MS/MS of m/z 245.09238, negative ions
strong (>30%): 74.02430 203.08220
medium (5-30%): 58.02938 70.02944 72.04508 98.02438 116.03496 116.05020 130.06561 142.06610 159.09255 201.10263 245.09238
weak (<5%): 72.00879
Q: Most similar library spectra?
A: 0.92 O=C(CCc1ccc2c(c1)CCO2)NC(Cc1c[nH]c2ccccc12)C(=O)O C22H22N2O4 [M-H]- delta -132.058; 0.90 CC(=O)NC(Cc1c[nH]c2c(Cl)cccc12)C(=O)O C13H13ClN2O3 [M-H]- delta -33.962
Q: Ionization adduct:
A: [M-H]-
Q: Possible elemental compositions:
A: C7H15N6O2P (+1.0 ppm), C8H14F4N2O2 (+2.1 ppm), C13H14N2O3 (-3.2 ppm), C5H16ClFN6O2 (-4.4 ppm); 9 CHNOPSFCl formulas within 5 ppm
Q: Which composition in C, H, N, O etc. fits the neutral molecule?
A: C13H14N2O3
Q: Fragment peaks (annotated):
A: 203.08220 C11H11N2O2-, 159.09255 C10H11N2-, 116.05020 C8H6N-, 116.03496 C4H6NO3-, 98.02438 C4H4NO2-, 74.02430 C2H4NO2-, 70.02944 C3H4NO-, 58.02938 C2H4NO-
Q: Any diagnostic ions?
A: 74.02430 = glycinate
Q: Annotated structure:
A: CC(=O)NC(Cc1c[nH]c2ccccc12)C(=O)O
Q: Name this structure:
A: N-Acetyl-L-tryptophan
Q: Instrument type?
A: Orbitrap ID-X
Q: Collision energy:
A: 30% (normalized)
